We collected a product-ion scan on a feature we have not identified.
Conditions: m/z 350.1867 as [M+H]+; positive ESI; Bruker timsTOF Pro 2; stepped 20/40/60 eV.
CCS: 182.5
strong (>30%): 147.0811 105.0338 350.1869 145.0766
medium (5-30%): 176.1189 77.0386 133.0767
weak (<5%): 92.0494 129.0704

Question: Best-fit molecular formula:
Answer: C21H23N3O2
Question: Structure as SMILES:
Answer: c1(C2(C(=O)N(C)CCc3nc4ccccc4[nH]3)CCCO2)ccccc1
